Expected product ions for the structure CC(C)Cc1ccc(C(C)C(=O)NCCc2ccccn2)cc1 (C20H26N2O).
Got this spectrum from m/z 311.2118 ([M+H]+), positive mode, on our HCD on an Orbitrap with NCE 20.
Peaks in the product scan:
mz|Rel. Int. %
97.0642|2
106.0647|35
117.0696|3
123.0912|10
161.1322|3
215.1297|3
311.2125|100
